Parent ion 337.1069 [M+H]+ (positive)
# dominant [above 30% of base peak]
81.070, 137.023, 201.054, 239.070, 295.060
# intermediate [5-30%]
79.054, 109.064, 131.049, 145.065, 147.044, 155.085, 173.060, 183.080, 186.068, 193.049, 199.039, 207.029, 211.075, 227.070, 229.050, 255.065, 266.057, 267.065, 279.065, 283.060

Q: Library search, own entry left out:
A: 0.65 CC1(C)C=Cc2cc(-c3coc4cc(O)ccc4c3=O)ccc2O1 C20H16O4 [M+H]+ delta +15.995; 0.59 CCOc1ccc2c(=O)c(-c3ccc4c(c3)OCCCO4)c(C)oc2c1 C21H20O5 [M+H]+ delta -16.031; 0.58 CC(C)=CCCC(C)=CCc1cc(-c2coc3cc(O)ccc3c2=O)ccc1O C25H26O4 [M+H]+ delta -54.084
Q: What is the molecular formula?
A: C20H16O5
Q: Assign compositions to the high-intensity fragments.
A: 295.060 C17H11O5+; 267.065 C16H11O4+; 147.044 C9H7O2+
Q: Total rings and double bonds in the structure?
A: 13
Q: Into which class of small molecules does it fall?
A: Isoflavonoids
Q: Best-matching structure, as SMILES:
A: c12cc(O)ccc1c(=O)c(-c1ccc3c(c1O)C=CC(C)(C)O3)co2
Q: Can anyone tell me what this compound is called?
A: Glabrone
Q: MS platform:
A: Orbitrap ID-X
Q: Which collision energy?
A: NCE 60%
